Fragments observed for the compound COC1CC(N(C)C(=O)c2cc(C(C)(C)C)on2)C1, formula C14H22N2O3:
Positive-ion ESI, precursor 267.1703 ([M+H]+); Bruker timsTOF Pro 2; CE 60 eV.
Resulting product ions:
175.088;21 [C10H11N2O+], 170.083;8, 161.071;22 [C9H9N2O+], 152.072;100 [C8H10NO2+],
144.080;20, 132.069;8 [C8H8N2+], 106.065;8 [C7H8N+], 96.009;16 [C4H2NO2+],
94.066;9 [C6H8N+], 91.055;8, 85.066;30 [C5H9O+], 82.066;12 [C5H8N+],
80.050;28 [C5H6N+], 79.055;31, 77.039;18, 68.050;7 [C4H6N+]
